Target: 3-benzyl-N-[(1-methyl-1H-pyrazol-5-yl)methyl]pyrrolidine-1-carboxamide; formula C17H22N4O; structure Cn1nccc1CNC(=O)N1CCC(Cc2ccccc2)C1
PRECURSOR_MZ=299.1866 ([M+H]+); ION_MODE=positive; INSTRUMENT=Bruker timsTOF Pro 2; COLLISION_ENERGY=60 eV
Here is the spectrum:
83.0616 70; 91.0550 356; 95.0612 999; 103.0556 26; 105.0703 68; 115.0553 108; 117.0707 153; 128.0621 36; 129.0695 36; 130.0775 71; 138.0672 271
CCS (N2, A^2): 179.8
